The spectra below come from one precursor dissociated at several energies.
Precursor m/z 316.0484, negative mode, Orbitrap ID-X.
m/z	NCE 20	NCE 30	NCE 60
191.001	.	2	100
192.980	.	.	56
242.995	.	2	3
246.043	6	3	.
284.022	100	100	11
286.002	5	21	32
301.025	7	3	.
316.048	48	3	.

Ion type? [M-H]-. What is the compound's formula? C15H12ClN3O3. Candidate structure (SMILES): COc1c(Cl)cc(-c2nc3ncccc3o2)cc1NC(C)=O.
